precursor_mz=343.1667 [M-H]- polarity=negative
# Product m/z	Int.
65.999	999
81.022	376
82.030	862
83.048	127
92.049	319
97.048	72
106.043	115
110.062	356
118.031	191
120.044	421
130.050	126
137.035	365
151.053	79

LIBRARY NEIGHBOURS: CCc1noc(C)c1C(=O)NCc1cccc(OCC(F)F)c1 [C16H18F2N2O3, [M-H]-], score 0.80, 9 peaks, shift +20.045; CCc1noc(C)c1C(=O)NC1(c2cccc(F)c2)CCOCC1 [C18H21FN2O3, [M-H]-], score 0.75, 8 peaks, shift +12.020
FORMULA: C19H24N2O4
FRAGMENTS: 151.053 C7H7N2O2-; 137.035 C6H5N2O2-; 120.044 C7H6NO-; 118.031 C7H4NO-; 110.062 C6H8NO-; 106.043 C7H6O-; 82.030 C4H4NO-; 81.022 C4H3NO-
SMILES: CCc1noc(C)c1C(=O)NCc1cccc(OCC2CCCO2)c1
INSTRUMENT: Bruker timsTOF Pro 2
COLLISION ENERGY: 60 eV
CCS: 183.9
